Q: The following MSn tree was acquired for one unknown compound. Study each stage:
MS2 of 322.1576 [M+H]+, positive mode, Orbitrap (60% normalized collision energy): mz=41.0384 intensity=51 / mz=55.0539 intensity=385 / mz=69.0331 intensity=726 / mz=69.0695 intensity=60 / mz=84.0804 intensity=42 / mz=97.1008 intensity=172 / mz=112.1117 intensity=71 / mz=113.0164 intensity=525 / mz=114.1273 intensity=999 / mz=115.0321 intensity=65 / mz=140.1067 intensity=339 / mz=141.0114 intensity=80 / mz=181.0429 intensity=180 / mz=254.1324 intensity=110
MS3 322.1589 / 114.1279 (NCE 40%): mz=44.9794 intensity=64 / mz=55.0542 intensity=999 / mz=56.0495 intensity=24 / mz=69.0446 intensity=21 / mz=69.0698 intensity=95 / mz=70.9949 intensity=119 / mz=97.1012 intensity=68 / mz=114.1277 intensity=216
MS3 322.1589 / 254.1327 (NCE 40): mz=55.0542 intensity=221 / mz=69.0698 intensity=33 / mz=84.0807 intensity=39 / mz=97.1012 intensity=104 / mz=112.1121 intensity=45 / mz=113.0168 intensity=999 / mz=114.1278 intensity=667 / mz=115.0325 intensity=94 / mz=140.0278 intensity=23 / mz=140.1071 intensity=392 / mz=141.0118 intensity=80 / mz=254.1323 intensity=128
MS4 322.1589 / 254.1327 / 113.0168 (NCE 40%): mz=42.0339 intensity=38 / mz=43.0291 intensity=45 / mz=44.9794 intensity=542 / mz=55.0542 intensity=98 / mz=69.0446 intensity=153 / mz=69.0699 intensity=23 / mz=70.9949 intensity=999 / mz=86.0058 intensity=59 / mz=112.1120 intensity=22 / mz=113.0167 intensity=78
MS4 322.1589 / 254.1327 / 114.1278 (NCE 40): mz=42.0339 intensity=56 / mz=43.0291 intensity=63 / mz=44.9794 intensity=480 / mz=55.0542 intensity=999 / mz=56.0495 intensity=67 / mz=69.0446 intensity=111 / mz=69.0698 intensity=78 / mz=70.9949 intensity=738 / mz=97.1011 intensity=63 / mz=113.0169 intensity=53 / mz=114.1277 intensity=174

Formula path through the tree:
C16H24N3O2S+, minus C9H8N2O2S gives C7H16N+
C16H24N3O2S+, minus C4H4O gives C12H20N3OS+, minus C8H15NO gives C4H5N2S+
C16H24N3O2S+, minus C4H4O gives C12H20N3OS+, minus C5H4N2OS gives C7H16N+
formula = C16H23N3O2S
smiles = CCC1CCCCN1C(=O)Cc1csc(NC(=O)C2CC2)n1
